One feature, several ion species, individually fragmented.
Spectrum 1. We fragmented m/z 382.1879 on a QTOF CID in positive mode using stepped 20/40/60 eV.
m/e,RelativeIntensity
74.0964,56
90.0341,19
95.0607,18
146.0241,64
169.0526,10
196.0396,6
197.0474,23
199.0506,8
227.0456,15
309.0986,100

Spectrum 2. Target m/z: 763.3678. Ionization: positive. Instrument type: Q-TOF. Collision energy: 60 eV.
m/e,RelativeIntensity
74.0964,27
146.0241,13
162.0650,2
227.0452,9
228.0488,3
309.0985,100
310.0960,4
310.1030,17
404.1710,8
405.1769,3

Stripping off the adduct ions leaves 381.1806 from 382.1879 as [M+H]+; 381.1803 from 763.3678 as [2M+H]+.
FORMULA	C20H23N5O3
FRAGMENTS	from the [2M+H]+ precursor, 309.0985 C16H13N4O3+, 227.0452 C12H7N2O3+, 146.0241 C8H4NO2+, 74.0964 C4H12N+
SMILES	c1(C(=O)N(CC)CC)ccccc1NC(=O)c1cc(Cn2cc(C)cn2)on1
